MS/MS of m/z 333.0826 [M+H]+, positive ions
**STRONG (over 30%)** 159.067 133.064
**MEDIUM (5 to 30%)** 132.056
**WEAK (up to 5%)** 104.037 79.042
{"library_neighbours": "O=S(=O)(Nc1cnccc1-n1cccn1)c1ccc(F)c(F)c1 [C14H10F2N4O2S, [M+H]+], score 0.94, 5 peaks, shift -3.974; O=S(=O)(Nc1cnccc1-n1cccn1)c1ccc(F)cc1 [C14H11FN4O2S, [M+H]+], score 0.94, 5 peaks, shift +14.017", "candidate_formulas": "C15H13FN4O2S (+3.0 ppm), C14H15ClF6 (-4.0 ppm), C12H9FN8O3 (-8.6 ppm); 88 CHNOPSFCl formulas within 10 ppm", "formula": "C15H13FN4O2S", "rdbe": "11", "smiles": "Cc1cc(S(=O)(=O)Nc2cnccc2-n2cccn2)ccc1F", "instrument": "Bruker timsTOF Pro 2", "collision_energy": "40 eV"}
